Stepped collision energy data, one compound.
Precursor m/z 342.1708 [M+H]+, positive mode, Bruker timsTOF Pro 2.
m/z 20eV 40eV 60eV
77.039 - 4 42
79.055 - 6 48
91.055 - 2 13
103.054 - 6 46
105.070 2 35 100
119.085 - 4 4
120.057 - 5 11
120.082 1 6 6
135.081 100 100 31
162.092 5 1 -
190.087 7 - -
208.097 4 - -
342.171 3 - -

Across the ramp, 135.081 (C9H11O+) is the base peak at the low end and 105.070 (C8H9+) at the high end.
- What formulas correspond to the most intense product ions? 135.081 C9H11O+; 120.057 C8H8O+; 105.070 C8H9+; 103.054 C8H7+; 91.055 C7H7+; 79.055 C6H7+; 77.039 C6H5+
- Formula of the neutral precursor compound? C20H23NO4
- Structural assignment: COc1ccccc1C(C)NC(=O)CC(C)(C(=O)O)c1ccccc1
- Record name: 3-{[1-(2-methoxyphenyl)ethyl]carbamoyl}-2-methyl-2-phenylpropanoic acid
